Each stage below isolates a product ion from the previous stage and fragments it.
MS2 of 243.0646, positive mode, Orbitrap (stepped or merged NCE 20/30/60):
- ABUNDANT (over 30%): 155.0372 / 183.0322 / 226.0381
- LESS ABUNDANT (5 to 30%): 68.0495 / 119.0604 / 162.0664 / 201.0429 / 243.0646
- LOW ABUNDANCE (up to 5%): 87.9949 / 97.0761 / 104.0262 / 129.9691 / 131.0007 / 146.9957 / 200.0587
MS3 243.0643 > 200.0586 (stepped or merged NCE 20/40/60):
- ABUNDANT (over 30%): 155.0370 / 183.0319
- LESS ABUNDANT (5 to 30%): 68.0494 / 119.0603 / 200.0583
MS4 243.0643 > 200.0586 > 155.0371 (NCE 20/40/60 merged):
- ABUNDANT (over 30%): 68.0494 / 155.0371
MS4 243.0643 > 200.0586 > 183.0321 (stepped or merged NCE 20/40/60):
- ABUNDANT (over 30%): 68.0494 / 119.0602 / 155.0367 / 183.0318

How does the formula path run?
C9H12ClN4O2+ -(CHNO)-> C8H11ClN3O+ -(CH3NO)-> C7H8ClN2+
C9H12ClN4O2+ -(CHNO)-> C8H11ClN3O+ -(H3N)-> C8H8ClN2O+
- How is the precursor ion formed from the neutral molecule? [M+H]+
- What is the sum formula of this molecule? C9H11ClN4O2
- Proposed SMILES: N=C1CCCN1Cc1nc(O)nc(O)c1Cl
- What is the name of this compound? Tipiracil
